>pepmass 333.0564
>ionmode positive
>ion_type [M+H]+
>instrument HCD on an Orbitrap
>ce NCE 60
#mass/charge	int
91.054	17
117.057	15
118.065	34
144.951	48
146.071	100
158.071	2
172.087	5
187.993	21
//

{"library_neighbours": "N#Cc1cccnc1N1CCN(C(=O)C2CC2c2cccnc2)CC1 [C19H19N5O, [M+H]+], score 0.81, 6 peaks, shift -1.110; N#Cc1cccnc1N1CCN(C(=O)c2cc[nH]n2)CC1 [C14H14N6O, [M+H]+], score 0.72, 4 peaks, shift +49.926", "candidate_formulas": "C15H13ClN4OS (-2.2 ppm), C8H12F4N6S2 (-2.9 ppm), C12H8N6O6 (-4.2 ppm); 50 CHNOPSFCl formulas within 5 ppm", "formula": "C15H13ClN4OS", "precursor_ion": "C15H14ClN4OS+", "smiles": "s1c(Cl)ccc1C(=O)NCCn1ccc(-c2ccncc2)n1"}
